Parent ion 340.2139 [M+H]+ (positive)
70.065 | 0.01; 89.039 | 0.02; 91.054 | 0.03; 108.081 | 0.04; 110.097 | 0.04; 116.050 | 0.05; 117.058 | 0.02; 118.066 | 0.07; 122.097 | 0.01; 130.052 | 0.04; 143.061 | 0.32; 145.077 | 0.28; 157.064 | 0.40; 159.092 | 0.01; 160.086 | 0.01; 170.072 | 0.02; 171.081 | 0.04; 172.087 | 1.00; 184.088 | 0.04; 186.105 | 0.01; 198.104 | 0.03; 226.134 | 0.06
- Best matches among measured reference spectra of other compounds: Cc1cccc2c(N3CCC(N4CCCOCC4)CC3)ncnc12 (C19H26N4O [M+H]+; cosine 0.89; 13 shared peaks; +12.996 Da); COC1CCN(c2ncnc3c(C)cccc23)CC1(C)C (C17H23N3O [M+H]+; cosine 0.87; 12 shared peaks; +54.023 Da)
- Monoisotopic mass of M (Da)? 339.2059
- What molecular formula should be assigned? C19H25N5O
- SMILES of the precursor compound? C1CN(c2ncnc3ccc(C)cc23)CCC1N1CCCC1C(N)=O
- Instrument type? Bruker timsTOF Pro 2
- Which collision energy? 60 eV
- Collision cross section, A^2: 180.5
